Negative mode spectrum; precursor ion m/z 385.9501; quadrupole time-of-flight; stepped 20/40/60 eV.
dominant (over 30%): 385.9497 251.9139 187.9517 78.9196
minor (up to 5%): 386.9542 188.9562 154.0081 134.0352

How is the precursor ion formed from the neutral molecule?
[M-H]-
Report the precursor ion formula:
C14H10BrFNO4S-
Fragmentation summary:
251.9139 C6H4BrFNO2S-; 187.9517 C6H4BrFN-; 78.9196 Br-
Precursor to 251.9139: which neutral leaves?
C8H6O2
What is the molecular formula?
C14H11BrFNO4S
Degree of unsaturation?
9
Substructures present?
carboxylic acid; aniline nitrogen; sulfonamide; benzene ring; aryl fluoride; aryl bromide
Structure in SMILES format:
Cc1ccc(C(=O)O)cc1S(=O)(=O)Nc1ccc(F)cc1Br
